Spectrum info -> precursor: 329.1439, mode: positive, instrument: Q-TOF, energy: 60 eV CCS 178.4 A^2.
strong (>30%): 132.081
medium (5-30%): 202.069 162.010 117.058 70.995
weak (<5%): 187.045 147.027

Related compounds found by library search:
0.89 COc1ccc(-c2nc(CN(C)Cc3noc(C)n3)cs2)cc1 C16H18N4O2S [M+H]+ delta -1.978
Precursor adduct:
[M+H]+
What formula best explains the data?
C17H20N4OS
Formula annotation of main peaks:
202.069 C12H12NS+
Degree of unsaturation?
10
Which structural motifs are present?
tertiary amine, benzene ring, thiazole
Canonical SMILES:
CCc1ccc(-c2nc(CN(C)Cc3noc(C)n3)cs2)cc1
